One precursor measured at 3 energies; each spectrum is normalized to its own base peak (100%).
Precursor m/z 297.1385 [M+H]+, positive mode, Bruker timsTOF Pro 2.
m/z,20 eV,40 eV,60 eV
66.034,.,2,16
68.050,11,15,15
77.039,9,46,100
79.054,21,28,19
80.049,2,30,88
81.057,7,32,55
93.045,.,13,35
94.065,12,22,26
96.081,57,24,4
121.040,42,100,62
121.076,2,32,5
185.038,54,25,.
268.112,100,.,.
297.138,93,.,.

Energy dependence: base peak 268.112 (C12H18N3O2S+) at low CE -> 77.039 (C6H5+) at high CE.
fragments: 268.112 C12H18N3O2S+, 185.038 C7H9N2O2S+, 121.076 C7H9N2+, 96.081 C6H10N+, 94.065 C6H8N+, 93.045 C5H5N2+, 81.057 C5H7N+, 80.049 C5H6N+
formula: C13H20N4O2S
smiles: NC1CC12CC(NS(=O)(=O)c1cnn(C3CCC3)c1)C2
name: N-{1-aminospiro[2.3]hexan-5-yl}-1-cyclobutyl-1H-pyrazole-4-sulfonamide
